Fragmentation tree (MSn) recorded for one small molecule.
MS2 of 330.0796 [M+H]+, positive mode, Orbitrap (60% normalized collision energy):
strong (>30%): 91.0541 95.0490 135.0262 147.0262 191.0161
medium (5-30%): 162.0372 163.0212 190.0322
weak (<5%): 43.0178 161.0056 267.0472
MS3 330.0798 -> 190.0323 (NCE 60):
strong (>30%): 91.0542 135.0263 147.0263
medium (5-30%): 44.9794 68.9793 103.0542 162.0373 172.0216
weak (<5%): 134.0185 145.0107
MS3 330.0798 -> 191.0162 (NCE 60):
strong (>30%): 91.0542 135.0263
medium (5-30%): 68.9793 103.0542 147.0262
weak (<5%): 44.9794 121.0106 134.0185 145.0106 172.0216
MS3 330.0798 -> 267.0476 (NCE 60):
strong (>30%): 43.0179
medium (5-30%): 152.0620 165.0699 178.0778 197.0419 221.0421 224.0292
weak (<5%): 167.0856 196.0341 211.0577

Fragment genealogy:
C17H16NO4S+ -(C7H8O3)-> C10H8NOS+
C17H16NO4S+ -(C7H9NO2)-> C10H7O2S+
C17H16NO4S+ -(CH5NO2)-> C16H11O2S+
{"formula": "C17H15NO4S", "smiles": "c12ccccc1sc(C(=O)O)c2CNC(=O)Cc1ccc(C)o1"}
